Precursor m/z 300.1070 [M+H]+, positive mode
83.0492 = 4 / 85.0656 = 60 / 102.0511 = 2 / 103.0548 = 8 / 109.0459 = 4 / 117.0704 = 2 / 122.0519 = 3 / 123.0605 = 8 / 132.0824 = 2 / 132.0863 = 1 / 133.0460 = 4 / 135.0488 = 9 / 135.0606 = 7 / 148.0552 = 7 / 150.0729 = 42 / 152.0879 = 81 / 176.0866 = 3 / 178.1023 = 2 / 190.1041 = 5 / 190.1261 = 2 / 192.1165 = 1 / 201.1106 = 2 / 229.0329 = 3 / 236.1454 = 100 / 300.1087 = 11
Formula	C14H18FNO3S
Rdbe	6
Name	5-fluoro-2-[(2-methyloxolan-3-yl)sulfonyl]-1,2,3,4-tetrahydroisoquinoline
Smiles	CC1OCCC1S(=O)(=O)N1CCc2c(F)cccc2C1
Instrument	Bruker timsTOF Pro 2
Collision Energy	stepped 20/40/60 eV
Ccs	159.8
